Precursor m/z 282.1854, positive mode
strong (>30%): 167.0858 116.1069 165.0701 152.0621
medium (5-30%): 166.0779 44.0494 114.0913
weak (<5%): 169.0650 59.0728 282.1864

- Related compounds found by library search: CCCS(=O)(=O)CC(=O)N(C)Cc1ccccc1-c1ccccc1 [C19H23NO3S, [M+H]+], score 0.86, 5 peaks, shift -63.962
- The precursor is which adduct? [M+H]+
- Possible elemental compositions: C11H25ClFN5 (-0.5 ppm), C19H23NO (+0.6 ppm), C9H21F2N7O (+2.0 ppm), C11H27N3O3S (+2.9 ppm), C16H24FNO2 (-3.5 ppm)
- What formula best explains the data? C19H23NO
- Name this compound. diphenylpyraline
- Annotated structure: CN1CCC(OC(c2ccccc2)c2ccccc2)CC1
- Which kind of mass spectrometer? Orbitrap ID-X
- Collision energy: NCE 60%
